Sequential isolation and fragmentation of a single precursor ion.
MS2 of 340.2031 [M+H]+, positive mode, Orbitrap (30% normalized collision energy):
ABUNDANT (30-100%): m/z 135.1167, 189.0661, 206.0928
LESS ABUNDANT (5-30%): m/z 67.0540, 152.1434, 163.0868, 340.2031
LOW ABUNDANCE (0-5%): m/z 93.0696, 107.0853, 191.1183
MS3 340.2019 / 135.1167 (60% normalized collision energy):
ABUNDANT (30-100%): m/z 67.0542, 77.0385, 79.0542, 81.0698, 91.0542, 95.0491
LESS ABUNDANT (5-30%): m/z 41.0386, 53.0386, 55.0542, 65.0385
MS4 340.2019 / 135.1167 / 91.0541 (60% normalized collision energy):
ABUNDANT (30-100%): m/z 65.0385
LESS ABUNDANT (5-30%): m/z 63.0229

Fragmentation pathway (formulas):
C20H26N3O2+, minus C10H11N3O2 gives C10H15+, minus C3H8 gives C7H7+
1. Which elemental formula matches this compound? C20H25N3O2
2. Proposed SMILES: O=C(Nc1ccc2c(c1)C(=O)NCC2)NC1CC2CC1C1CCCC21
